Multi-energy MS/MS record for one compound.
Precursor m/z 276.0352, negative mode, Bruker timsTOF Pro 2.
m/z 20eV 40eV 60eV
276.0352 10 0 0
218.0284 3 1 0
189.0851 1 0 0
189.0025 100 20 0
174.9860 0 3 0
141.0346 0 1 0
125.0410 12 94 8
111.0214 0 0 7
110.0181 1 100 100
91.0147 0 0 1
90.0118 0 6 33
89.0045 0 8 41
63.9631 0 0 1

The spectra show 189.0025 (C7H6FO3S-) as the strongest signal at low energy, with 110.0181 (C6H3FO-) taking its place at high energy.
adduct	[M-H]-
fragments	189.0025 C7H6FO3S-, 125.0410 C7H6FO-, 110.0181 C6H3FO-
formula	C10H12FNO5S
smiles	S(=O)(=O)(c1ccc(F)c(OC)c1)N(C)CC(=O)O
